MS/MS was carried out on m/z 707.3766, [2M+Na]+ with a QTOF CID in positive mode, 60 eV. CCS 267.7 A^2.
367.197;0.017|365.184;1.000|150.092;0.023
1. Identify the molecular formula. C20H26N2O3
2. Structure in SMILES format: c1ccc(C2CC(O)CN2C(=O)c2cc(C)n(CC)c2C)cc1OC
